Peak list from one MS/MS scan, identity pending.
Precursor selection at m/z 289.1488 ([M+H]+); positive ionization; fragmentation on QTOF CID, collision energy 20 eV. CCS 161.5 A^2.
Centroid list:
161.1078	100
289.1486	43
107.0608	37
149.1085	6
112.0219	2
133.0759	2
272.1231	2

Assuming [M+H]+, subtracting the adduct gives 289.1488 - 1.0073 = 288.1415 Da for the neutral.
Taking C15H20N4S from the 18 candidates at 10 ppm (+2.3 ppm error, RDBE 8).
Breaking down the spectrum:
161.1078 C10H13N2+, loss of C5H8N2S
149.1085 C9H13N2+, loss of C6H8N2S
107.0608 C6H7N2+, loss of C9H14N2S
These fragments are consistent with N-[(2-methyl-1,3-thiazol-4-yl)methyl]-1-(pyridin-2-yl)piperidin-4-amine, C15H20N4S (Cc1nc(CNC2CCN(c3ccccn3)CC2)cs1).
